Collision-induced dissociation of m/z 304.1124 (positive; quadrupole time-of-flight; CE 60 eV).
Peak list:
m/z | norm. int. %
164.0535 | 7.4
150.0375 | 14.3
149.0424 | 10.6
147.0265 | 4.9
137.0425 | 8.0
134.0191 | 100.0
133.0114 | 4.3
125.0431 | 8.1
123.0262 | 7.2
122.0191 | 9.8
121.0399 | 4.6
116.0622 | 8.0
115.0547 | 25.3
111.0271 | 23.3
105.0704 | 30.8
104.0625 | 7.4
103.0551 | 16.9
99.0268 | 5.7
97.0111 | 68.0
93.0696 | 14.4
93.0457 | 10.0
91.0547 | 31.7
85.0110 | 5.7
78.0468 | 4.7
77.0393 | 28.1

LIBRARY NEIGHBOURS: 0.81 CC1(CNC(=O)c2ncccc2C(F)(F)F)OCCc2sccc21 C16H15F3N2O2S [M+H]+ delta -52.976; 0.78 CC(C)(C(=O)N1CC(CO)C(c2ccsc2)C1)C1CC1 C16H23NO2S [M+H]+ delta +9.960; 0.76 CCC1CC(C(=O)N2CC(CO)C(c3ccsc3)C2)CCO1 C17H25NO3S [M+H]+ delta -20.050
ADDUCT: [M+H]+
FORMULA: C15H17N3O2S
FRAGMENTS: 150.0375 C8H8NS+, 149.0424 C9H9S+, 134.0191 C8H6S+, 111.0271 C6H7S+, 97.0111 C5H5S+
SMILES: Cc1ccc(C(=O)NCC2(C)OCCc3sccc32)nn1
